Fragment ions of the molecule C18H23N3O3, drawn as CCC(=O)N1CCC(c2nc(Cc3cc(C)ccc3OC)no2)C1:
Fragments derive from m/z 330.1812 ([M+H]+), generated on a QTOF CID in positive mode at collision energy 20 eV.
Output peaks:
m_z: [98.060, 105.070, 135.081, 177.103, 225.103, 257.127, 274.155, 330.182]
abundance: [0.08, 0.07, 1.00, 0.26, 0.04, 0.03, 0.24, 0.59]
assignment: ["C5H8NO+", "C8H9+", "C9H11O+", "C10H13N2O+", "C14H13N2O+", "C15H17N2O2+", "C15H20N3O2+", "C18H24N3O3+"]
Collision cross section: 171.6
